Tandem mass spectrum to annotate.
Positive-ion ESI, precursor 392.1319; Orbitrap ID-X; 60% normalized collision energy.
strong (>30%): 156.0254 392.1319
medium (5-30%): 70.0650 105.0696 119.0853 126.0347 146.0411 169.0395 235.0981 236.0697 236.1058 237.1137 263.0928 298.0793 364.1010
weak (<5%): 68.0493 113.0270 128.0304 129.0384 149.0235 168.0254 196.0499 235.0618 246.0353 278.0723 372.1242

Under [M+H]+, neutral M equals 392.1319 - 1.0073 = 391.1246 Da.
Entry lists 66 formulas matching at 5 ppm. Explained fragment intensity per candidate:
C21H15F2N5O +0.4 ppm, 99%
C18H24F3NOS2 -1.3 ppm, 93%
C13H19F2N7O3S +2.1 ppm, 95%
C18H16F3N5O2 -2.5 ppm, 96%
Note: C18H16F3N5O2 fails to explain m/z 372.1242, but C21H15F2N5O accounts for it as C21H15FN5O+.
Assigned: C21H15F2N5O; ppm error +0.4; rings + double bonds 16.
Taking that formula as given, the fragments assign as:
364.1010 C19H12F2N5O+, loss of ethylene (C2H4)
263.0928 C15H11N4O+, loss of C6H5F2N
237.1137 C14H13N4+, loss of C7H3F2NO
236.0697 C13H8N4O+, loss of C8H8F2N
235.0981 C14H11N4+, loss of C7H5F2NO
156.0254 C7H4F2NO+, loss of C14H12N4
128.0304 C6H4F2N+, loss of C15H12N4O
Substructures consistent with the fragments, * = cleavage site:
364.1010 *C(*)c1ncc(-c2cnc3[nH]cc(C(=O)c4c(F)ccc(N)c4F)c3c2)cn1
263.0928 *C(=O)c1c[nH]c2ncc(-c3cnc(C4CC4)nc3)cc12
237.1137 *c1c[nH]c2ncc(-c3cnc(C4CC4)nc3)cc12
235.0981 *c1c[nH]c2ncc(-c3cnc(C4CC4)nc3)cc12
Everything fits c12cc(-c3cnc(C4CC4)nc3)cnc1[nH]cc2C(=O)c1c(F)ccc(N)c1F, a C21H15F2N5O molecule.
